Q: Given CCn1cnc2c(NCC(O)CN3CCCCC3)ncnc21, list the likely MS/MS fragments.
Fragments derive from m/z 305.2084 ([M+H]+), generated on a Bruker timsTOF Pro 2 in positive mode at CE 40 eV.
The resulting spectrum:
strong (>30%): 176.0936 202.1093 220.1197
medium (5-30%): 98.0968 124.1126 142.1228 148.0625 174.0775 190.1091 192.0889
weak (<5%): 96.0810 147.0671 164.0937 287.1984
Collision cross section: 173.6
